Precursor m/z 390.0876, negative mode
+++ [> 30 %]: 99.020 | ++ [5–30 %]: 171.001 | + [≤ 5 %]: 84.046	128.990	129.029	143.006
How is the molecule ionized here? [M+HCOO]-
Which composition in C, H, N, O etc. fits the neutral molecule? C14H17ClFN3O4
Label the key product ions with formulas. 171.001 C8H5ClFO-, 99.020 C3H3N2O2-, 84.046 C4H6NO-
Suggested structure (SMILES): NC(=O)NC(CO)C(=O)N1CCOC(c2ccc(F)cc2Cl)C1
MS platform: Bruker timsTOF Pro 2
CE: 40 eV
CCS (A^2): 183.1
